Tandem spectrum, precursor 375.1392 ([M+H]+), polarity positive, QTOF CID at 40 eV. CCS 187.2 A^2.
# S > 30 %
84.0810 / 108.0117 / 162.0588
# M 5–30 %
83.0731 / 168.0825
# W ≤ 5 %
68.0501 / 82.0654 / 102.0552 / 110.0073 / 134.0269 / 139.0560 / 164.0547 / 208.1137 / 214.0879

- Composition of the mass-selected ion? C16H24FN2O5S+
- What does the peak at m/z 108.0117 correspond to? C2H6NO2S+
- Anyone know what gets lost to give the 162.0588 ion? C10H12FNO3
- Which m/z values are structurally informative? 84.0810 = tetrahydropyridinium (piperidine type)
- What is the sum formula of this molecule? C16H23FN2O5S
- Sum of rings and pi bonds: 6
- Molecular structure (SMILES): CS(=O)(=O)N1CCC(N(CCOc2ccc(F)cc2)CC(=O)O)CC1
